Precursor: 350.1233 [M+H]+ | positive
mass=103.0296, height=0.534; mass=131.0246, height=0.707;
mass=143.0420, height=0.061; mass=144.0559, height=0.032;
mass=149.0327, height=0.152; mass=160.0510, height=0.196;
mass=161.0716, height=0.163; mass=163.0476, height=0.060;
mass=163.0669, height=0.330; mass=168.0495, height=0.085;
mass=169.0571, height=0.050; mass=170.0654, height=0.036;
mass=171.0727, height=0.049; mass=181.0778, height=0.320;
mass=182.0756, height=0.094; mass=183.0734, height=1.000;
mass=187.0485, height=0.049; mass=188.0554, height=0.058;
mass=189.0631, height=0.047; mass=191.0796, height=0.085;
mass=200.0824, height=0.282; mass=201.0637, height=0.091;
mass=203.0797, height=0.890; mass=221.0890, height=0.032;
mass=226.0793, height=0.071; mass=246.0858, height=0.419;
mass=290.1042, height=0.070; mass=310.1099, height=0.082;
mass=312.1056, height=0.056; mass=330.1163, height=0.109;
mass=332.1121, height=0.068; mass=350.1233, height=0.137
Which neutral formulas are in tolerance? C13H16ClN9O (-1.7 ppm), C14H19F3N3O2P (-1.9 ppm), C16H14F3N5O (+2.8 ppm), C10H16FN7O6 (+4.1 ppm), C12H25ClFNO5S (+9.8 ppm); 77 CHNOPSFCl formulas within 10 ppm
Neutral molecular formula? C16H14F3N5O
What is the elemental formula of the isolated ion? C16H15F3N5O+
RDBE: 11
Enter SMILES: c1(C(=O)NCC2CCc3nc(C(F)(F)F)cn3C2)ccc(C#N)cn1
Identify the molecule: 5-cyano-N-{[2-(trifluoromethyl)-5H,6H,7H,8H-imidazo[1,2-a]pyridin-6-yl]methyl}pyridine-2-carboxamide
Which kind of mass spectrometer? Bruker timsTOF Pro 2
CE: 40 eV
CCS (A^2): 180.9
